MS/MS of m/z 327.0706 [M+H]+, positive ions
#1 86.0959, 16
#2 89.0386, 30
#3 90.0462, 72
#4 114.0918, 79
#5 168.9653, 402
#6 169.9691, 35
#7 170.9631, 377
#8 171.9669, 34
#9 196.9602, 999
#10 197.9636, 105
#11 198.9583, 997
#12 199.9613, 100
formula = C14H19BrN2O2
fragments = 196.9602 C8H6BrO+, 168.9653 C7H6Br+, 114.0918 C6H12NO+
rdbe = 6
smiles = Cc1cc(Br)ccc1C(=O)NCC1CN(C)CCO1
instrument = Bruker timsTOF Pro 2
collision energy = 40 eV
ccs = 176.7
